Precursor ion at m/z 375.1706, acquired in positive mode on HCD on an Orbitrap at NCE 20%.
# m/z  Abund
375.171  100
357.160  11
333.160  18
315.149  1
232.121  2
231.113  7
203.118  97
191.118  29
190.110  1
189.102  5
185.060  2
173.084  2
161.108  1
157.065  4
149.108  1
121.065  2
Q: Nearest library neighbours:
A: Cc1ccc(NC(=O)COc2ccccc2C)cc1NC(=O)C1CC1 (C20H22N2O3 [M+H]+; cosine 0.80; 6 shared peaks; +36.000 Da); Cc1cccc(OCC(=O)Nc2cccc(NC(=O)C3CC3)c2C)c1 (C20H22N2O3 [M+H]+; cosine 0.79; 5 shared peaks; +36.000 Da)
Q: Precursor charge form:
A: [M+H]+
Q: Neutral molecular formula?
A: C23H22N2O3
Q: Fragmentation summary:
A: 357.160 C23H21N2O2+, 333.160 C21H21N2O2+, 231.113 C13H15N2O2+, 203.118 C12H15N2O+, 191.118 C11H15N2O+, 189.102 C11H13N2O+, 157.065 C11H9O+
Q: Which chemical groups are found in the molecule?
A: amide, benzene ring
Q: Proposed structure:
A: CC(=O)N1CCCc2ccc(NC(=O)COc3ccc4ccccc4c3)cc21
